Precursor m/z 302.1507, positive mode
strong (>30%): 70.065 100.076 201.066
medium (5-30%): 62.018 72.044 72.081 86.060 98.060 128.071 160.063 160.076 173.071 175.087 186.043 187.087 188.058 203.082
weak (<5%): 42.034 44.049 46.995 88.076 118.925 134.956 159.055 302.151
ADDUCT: [M+H]+
FORMULA: C16H19N3O3
DIAGNOSTIC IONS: 100.076 = methylene-morpholinium
GROUPS: amide, methoxy, tertiary amine, benzene ring, pyridine, morpholine
SMILES: n1cccc2c(NC(=O)C3CN(C)CCO3)ccc(OC)c12
INSTRUMENT: Orbitrap ID-X
COLLISION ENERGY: NCE 45
